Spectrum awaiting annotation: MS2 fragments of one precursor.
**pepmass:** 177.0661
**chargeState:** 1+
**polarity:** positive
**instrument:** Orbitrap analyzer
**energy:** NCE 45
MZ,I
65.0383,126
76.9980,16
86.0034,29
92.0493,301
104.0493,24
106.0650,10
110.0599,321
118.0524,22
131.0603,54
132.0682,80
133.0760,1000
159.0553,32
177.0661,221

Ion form [M+H]+; neutral M computed as 177.0661 - 1.0073 = 176.0588.
Just C9H8N2O2 matches inside 5 ppm; mass error +1.4 ppm, RDBE 7.
Peak-by-peak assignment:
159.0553 C9H7N2O+, loss of water (H2O)
133.0760 C8H9N2+, loss of carbon dioxide (CO2)
132.0682 C8H8N2+, loss of CHO2
131.0603 C8H7N2+, loss of formic acid (or H2O + CO) (CH2O2)
Answer: C9H8N2O2, Cc1cccc2ncc(C(=O)O)n12
